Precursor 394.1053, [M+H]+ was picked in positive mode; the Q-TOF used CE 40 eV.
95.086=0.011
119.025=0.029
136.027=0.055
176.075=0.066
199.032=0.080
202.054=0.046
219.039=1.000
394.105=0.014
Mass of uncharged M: 393.0970
Neutral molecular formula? C15H18F3N3O4S
How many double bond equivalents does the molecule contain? 7
Give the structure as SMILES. O=C(Nc1ccc(OCC(F)(F)F)nc1)N1CCC2CCC(C1)S2(=O)=O
